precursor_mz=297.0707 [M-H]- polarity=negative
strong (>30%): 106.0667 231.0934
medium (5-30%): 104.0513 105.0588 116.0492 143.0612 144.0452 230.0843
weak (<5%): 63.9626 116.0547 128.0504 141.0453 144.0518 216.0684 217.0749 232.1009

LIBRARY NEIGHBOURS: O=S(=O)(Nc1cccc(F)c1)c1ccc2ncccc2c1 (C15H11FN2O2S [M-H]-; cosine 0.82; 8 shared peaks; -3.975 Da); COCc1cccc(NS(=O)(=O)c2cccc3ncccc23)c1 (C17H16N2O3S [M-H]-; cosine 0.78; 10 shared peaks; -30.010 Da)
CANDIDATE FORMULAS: C11H17F2O5P (-0.6 ppm), C24H10 (-0.9 ppm), C16H14N2O2S (+1.3 ppm), C9H17ClFN4O2P (+6.1 ppm); 52 CHNOPSFCl formulas within 10 ppm
FORMULA: C16H14N2O2S
GROUPS: aniline nitrogen, sulfonamide, benzene ring, pyridine
NAME: N-(4-methylphenyl)isoquinoline-5-sulfonamide
SMILES: Cc1ccc(NS(=O)(=O)c2cccc3cnccc23)cc1
INSTRUMENT: Bruker timsTOF Pro 2
COLLISION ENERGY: 60 eV
CCS: 167.1
